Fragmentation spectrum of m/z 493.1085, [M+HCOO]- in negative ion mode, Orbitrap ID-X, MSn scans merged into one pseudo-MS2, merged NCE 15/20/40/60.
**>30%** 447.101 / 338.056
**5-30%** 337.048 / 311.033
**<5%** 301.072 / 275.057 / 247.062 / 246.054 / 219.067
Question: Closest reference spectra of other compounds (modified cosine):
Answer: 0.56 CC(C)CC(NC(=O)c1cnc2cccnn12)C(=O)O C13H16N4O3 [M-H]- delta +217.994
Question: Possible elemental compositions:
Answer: C24H18ClFN4O2 (+0.1 ppm), C17H20N8O3S2 (+0.7 ppm), C14H24ClF6N2O3P (-3.2 ppm); 167 CHNOPSFCl formulas within 5 ppm
Question: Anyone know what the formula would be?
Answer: C24H18ClFN4O2
Question: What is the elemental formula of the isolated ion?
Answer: C25H19ClFN4O4-
Question: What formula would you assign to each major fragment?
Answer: 447.101 C24H17ClFN4O2-, 337.048 C17H10ClN4O2-, 311.033 C15H8ClN4O2-, 301.072 C17H9N4O2-, 275.057 C15H7N4O2-
Question: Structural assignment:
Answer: c12cc(NC(=O)C=C)ccc1ncnc2Nc1ccc(OCc2cccc(F)c2)c(Cl)c1
Question: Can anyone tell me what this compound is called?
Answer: Allitinib
